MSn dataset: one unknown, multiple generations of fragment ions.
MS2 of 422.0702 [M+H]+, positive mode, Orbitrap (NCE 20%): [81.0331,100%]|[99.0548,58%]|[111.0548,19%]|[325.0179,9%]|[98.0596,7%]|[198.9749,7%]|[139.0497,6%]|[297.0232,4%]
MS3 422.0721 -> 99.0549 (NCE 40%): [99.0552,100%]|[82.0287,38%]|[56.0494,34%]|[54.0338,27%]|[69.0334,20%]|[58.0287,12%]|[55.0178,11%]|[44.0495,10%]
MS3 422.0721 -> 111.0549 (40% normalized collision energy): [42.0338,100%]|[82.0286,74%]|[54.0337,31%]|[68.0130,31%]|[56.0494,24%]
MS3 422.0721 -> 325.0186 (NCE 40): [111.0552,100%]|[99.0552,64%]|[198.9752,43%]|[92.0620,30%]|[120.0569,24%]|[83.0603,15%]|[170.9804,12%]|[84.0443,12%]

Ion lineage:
C18H21BrN3O4+ -(C14H14BrNO3)-> C4H7N2O+
C18H21BrN3O4+ -(C13H14BrNO3)-> C5H7N2O+
C18H21BrN3O4+ -(C5H7NO)-> C13H14BrN2O3+
FORMULA: C18H20BrN3O4
SMILES: CC(CC(=O)NCc1ccco1)=NNC(=O)COc1ccc(C)cc1Br
